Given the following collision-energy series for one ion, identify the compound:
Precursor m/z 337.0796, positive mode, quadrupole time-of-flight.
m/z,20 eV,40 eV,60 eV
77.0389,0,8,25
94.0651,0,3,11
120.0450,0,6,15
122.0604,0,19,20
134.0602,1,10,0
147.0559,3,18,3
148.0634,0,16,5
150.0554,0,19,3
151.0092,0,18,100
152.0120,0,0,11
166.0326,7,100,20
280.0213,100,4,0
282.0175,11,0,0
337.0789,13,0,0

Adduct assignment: [M+H]+. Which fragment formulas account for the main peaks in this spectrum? 280.0213 C11H10N3O2S2+; 122.0604 C7H8NO+; 120.0450 C7H6NO+; 94.0651 C6H8N+; 77.0389 C6H5+. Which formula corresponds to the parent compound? C14H16N4O2S2. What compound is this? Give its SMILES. COc1ccccc1Nc1nnc(SCC(=O)NC2CC2)s1. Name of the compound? N-cyclopropyl-2-({5-[(2-methoxyphenyl)amino]-1,3,4-thiadiazol-2-yl}sulfanyl)acetamide.
